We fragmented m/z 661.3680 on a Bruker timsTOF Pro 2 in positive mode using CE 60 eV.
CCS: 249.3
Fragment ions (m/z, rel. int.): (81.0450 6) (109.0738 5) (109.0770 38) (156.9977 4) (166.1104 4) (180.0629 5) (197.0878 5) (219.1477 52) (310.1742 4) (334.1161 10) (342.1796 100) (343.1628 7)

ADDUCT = [2M+Na]+
FORMULA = C17H25N3O3
FRAGMENTS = 342.1796 C17H25N3NaO3+, 219.1477 C11H20N2NaO+, 109.0770 C6H9N2+
SMILES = O=C(NCc1ccoc1)N1CCC(CC(=O)N2CCCC2)CC1
